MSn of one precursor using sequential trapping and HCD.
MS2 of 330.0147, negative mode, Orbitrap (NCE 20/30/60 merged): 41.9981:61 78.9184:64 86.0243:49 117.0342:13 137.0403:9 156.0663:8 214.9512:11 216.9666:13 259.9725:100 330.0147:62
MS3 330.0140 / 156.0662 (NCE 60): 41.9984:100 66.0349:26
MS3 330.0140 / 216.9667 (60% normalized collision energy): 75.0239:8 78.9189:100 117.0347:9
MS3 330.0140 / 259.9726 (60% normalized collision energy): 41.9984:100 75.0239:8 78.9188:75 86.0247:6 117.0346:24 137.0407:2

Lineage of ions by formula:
C13H14BrFNO3-, minus C6H4BrF gives C7H10NO3-
C13H14BrFNO3-, minus C5H7NO2 gives C8H7BrFO-
C13H14BrFNO3-, minus C4H6O gives C9H8BrFNO2-
adduct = [M-H]-
formula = C13H15BrFNO3
smiles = CC(O)(C(=O)NC1CC(O)C1)c1ccc(F)c(Br)c1
